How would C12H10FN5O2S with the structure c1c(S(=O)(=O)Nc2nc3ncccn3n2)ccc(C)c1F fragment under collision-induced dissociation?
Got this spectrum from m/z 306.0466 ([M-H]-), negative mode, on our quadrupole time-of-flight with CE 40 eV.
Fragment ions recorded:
89.039: 7
92.025: 3
105.033: 4
109.045: 100
119.037: 2
125.041: 8
133.039: 3
134.047: 21
149.052: 3
173.007: 85
213.013: 23
306.046: 14
